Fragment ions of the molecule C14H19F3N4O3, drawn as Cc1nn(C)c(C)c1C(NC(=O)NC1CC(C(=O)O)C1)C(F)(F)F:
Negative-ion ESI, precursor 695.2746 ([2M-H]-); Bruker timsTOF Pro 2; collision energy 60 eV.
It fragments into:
strong (>30%): 140.035 [C6H6NO3-] 277.130 [C13H17N4O3-]
medium (5-30%): 114.056 [C5H8NO2-]
weak (<5%): 68.995 [CF3-] 134.070 [C7H8N3-] 134.075
